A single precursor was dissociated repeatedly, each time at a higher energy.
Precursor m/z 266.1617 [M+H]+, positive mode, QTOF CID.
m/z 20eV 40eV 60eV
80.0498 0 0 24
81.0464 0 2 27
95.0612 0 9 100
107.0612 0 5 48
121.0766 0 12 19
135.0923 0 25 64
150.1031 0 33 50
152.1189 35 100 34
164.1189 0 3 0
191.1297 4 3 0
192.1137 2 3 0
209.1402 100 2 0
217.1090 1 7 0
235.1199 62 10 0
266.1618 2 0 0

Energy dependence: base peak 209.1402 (C10H17N4O+) at low CE -> 95.0612 (C5H7N2+) at high CE.
Question: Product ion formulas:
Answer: 235.1199 C11H15N4O2+; 209.1402 C10H17N4O+; 152.1189 C8H14N3+; 150.1031 C8H12N3+; 135.0923 C8H11N2+; 121.0766 C7H9N2+; 107.0612 C6H7N2+; 95.0612 C5H7N2+
Question: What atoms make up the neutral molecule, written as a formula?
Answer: C12H19N5O2
Question: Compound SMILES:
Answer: CNC(=O)NCC(=O)N1CCC(c2cnc[nH]2)CC1
